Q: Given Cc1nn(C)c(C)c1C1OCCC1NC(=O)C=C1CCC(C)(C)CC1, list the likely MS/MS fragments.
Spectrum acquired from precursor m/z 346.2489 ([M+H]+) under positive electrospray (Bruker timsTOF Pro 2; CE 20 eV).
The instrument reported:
mz,intensity,formula
151.1122,53,C10H15O+
178.1345,34,C10H16N3+
196.1448,100,C10H18N3O+
236.1648,85,C14H22NO2+
346.2491,88,C20H32N3O2+
Ion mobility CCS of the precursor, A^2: 193.0
